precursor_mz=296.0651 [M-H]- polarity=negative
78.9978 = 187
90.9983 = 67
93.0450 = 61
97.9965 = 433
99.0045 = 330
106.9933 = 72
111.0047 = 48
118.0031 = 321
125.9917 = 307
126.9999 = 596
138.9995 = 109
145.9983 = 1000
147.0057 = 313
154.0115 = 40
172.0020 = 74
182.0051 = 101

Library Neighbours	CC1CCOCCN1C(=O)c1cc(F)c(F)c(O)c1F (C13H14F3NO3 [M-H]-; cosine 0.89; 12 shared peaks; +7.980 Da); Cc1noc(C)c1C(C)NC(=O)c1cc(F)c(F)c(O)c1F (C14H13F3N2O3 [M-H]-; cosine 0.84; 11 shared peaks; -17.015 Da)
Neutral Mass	297.0725
Formula	C13H10F3N3O2
Fragments	145.9983 C6HF3O-, 126.9999 C6HF2O-, 97.9965 C5F2-
Smiles	Fc1cc(C(=O)N2CCc3[nH]ncc3C2)c(F)c(O)c1F
Instrument	Bruker timsTOF Pro 2
Collision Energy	60 eV
Ccs	175.3
